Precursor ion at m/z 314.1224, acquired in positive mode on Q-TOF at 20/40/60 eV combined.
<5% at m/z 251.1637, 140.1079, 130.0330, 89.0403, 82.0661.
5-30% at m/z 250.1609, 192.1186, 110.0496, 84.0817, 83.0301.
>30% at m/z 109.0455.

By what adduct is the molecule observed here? [M+H]+. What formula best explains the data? C15H20FNO3S. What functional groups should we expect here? sulfonamide; benzene ring; piperidine; aryl fluoride. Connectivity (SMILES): S(=O)(=O)(Cc1cccc(F)c1)N1CCC(OCC=C)CC1. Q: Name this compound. 1-[(3-fluorophenyl)methanesulfonyl]-4-(prop-2-en-1-yloxy)piperidine.
